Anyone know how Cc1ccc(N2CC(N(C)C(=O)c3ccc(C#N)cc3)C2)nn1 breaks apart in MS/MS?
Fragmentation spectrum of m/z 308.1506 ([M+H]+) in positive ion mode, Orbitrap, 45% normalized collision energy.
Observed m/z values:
80.0496,"3"
93.0450,"4"
95.0607,"2"
107.0607,"3"
116.0498,"3"
121.0764,"7"
122.0717,"7"
130.0292,"14"
143.0610,"6"
148.0875,"100"
157.0767,"3"
199.0877,"3"
